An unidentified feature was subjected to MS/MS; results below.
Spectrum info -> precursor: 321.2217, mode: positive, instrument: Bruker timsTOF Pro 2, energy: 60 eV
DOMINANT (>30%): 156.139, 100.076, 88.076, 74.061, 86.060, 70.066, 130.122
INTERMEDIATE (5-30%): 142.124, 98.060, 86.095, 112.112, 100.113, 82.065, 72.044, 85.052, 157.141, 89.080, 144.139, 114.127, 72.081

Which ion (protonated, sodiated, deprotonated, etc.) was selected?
[M+H]+
Calculate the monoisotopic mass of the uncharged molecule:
320.2134
Parent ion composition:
C15H33N2O3S+
Which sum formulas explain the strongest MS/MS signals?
156.139 C9H18NO+, 100.076 C5H10NO+, 88.076 C4H10NO+
Can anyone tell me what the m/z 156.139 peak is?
C9H18NO+
Neutral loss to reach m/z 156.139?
C6H15NO2S
Motif-indicating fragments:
100.076 = methylene-morpholinium
Top-ranked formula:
C15H32N2O3S
Total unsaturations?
1
Which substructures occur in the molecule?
tertiary amine; sulfonamide; morpholine
Which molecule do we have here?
N-{[4-(2-methylpropyl)morpholin-2-yl]methyl}hexane-3-sulfonamide
Report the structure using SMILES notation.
CCCC(CC)S(=O)(=O)NCC1CN(CC(C)C)CCO1
